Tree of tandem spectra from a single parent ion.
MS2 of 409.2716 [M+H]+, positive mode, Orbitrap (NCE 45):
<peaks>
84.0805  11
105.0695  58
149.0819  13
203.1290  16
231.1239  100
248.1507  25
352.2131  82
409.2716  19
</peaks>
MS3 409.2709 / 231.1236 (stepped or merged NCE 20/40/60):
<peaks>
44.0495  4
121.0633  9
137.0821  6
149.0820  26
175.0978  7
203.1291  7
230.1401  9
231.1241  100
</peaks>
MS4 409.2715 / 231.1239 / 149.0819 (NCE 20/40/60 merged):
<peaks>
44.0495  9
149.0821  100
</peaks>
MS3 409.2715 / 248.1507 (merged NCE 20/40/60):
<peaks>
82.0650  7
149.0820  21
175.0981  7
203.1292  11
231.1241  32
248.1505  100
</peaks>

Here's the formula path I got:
C23H33N6O+, minus C11H18N2 gives C12H15N4O+, minus C5H6O gives C7H9N4+
C23H33N6O+, minus C11H15N gives C12H18N5O+
- What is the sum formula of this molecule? C23H32N6O
- Identify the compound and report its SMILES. CC(NC(=O)C1CCN(c2cncnc2N2CCN(C)CC2)CC1)c1ccccc1
